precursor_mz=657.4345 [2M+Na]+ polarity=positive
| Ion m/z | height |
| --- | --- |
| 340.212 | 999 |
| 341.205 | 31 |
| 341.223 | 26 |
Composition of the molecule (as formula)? C17H27N5O
MS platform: Bruker timsTOF Pro 2
Energy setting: 40 eV
Collision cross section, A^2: 260.6
